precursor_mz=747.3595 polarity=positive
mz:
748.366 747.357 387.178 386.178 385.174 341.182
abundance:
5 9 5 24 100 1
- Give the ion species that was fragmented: [2M+Na]+
- Provide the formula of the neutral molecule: C19H26N2O5
- Fragmentation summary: 385.174 C19H26N2NaO5+
- Instrument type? Bruker timsTOF Pro 2
- Collision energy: 20 eV
- CCS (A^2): 268.9
